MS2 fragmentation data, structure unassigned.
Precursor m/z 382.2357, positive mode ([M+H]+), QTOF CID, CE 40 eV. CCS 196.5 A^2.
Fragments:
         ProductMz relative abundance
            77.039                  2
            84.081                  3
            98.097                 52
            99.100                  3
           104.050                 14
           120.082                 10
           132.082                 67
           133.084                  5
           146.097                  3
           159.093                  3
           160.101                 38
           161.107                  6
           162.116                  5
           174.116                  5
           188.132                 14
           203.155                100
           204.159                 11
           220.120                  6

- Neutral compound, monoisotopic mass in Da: 381.2277
- Composition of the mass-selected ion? C20H28N7O+
- Major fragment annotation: 220.120 C10H14N5O+, 203.155 C13H19N2+, 188.132 C12H16N2+, 160.101 C10H12N2+, 132.082 C9H10N+, 120.082 C8H10N+, 104.050 C7H6N+, 98.097 C6H12N+
- Which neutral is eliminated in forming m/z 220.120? C10H14N2
- What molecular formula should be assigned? C20H27N7O
- Output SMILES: COCc1cc(NC(C)CN2CCN(c3ccccc3)CC2)n2ncnc2n1
